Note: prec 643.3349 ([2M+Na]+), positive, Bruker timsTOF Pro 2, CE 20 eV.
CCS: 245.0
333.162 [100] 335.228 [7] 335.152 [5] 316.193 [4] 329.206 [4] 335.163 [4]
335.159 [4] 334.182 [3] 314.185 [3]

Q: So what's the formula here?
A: C16H26N2O2S
Q: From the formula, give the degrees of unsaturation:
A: 5
